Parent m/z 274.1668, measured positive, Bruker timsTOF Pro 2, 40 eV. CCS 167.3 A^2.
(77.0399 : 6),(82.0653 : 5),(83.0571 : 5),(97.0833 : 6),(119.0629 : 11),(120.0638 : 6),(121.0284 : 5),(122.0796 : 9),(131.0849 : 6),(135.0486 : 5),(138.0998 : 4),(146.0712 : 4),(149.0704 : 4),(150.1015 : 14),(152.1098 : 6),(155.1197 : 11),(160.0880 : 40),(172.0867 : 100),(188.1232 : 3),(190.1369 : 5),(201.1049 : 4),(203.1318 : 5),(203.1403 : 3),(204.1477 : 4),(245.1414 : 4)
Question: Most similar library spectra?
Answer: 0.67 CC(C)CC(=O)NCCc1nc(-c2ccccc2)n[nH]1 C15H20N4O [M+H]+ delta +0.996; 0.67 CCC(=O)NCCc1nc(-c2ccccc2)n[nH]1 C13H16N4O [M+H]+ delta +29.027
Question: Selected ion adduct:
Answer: [M+H]+
Question: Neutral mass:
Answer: 273.1590
Question: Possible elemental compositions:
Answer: C14H19N5O (+2.1 ppm), C14H27NS2 (+3.8 ppm), C12H24N3O2P (-4.0 ppm), C8H21F2N5O3 (-6.3 ppm), C9H19F4N5 (+6.8 ppm); 9 CHNOPSFCl formulas within 10 ppm
Question: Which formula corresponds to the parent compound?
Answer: C14H19N5O
Question: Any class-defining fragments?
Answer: 77.0399 = phenyl
Question: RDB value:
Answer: 8
Question: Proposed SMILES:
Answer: n1[nH]c(CCNC(=O)CN(C)C)nc1-c1ccccc1
Question: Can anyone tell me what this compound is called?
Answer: 2-(dimethylamino)-N-[2-(3-phenyl-1H-1,2,4-triazol-5-yl)ethyl]acetamide
